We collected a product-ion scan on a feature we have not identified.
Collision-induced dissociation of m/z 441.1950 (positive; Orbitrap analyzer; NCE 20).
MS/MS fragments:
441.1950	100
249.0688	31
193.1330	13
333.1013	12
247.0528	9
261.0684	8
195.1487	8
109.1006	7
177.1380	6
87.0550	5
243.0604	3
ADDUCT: [M+H]+
NEUTRAL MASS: 440.1882
PRECURSOR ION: C23H29N4O3S+
FORMULA: C23H28N4O3S
SMILES: Cc1ccc(N2CN(CC(=O)NCCC3=CCCCC3)S(=O)(=O)c3cccnc32)cc1
